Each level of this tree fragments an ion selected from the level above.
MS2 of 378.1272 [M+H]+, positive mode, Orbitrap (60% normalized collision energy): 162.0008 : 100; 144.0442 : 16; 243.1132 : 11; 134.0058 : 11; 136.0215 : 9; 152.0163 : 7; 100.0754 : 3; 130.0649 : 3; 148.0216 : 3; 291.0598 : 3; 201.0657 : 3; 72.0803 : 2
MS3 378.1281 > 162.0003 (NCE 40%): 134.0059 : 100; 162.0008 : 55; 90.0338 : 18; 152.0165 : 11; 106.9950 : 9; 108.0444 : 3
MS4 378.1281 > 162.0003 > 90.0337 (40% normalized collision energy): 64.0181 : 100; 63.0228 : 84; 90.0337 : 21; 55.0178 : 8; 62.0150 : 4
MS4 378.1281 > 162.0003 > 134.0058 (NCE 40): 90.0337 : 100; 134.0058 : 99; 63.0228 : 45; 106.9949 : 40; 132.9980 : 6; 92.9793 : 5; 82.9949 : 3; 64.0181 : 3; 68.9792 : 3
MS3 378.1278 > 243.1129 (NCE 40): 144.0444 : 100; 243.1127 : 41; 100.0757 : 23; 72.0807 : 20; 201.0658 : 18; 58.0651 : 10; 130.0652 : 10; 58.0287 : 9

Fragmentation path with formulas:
C21H20N3O2S+ -(C13H16N2O)-> C8H4NOS+ -(CO)-> C7H4NS+
C21H20N3O2S+ -(C7H5NS)-> C14H15N2O2+
Neutral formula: C21H19N3O2S
SMILES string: CC(C)NC(=O)Cn1cc(C(=O)c2cc3cccnc3s2)c2ccccc21
